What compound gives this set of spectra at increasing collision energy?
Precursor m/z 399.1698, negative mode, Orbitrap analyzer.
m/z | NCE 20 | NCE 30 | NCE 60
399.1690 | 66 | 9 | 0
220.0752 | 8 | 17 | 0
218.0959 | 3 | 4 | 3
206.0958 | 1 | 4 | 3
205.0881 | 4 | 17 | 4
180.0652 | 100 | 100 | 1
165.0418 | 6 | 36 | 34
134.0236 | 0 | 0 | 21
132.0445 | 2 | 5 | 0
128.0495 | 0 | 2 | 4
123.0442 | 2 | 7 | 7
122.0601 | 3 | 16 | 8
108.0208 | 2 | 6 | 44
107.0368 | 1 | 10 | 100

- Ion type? [M-H]-
- Label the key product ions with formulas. 220.0752 C15H10NO-, 180.0652 C9H10NO3-, 165.0418 C8H7NO3-, 134.0236 C7H4NO2-, 122.0601 C7H8NO-, 108.0208 C6H4O2-
- What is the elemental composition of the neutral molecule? C25H24N2O3
- Suggested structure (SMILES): COc1ccc(OCC(=O)NCC(c2ccccc2)c2c[nH]c3ccccc23)cc1
